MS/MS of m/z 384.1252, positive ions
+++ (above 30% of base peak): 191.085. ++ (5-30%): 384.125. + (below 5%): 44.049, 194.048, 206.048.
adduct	[M+H]+
neutral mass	383.1183
formula	C16H22ClN5O2S
precursor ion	C16H23ClN5O2S+
fragments	194.048 C9H9ClN3+; 191.085 C7H15N2O2S+; 44.049 C2H6N+
groups	tertiary amine, sulfonamide, benzene ring, piperidine, aryl chloride
smiles	CNS(=O)(=O)C1CCN(Cc2nnc(-c3ccc(Cl)cc3)n2C)CC1
instrument	Orbitrap ID-X
collision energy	NCE 20
